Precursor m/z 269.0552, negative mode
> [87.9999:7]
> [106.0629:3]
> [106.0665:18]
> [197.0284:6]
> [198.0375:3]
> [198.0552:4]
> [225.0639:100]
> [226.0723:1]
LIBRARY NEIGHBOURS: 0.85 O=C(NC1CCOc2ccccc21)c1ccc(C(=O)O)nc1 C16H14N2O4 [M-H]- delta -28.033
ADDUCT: [M-H]-
NEUTRAL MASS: 270.0616
FORMULA: C12H9F3N2O2
FRAGMENTS: 225.0639 C11H8F3N2-
SMILES: Cc1cccc(-n2ncc(C(=O)O)c2C(F)(F)F)c1
INSTRUMENT: Bruker timsTOF Pro 2
COLLISION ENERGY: 20/40/60 eV combined
CCS: 170.8
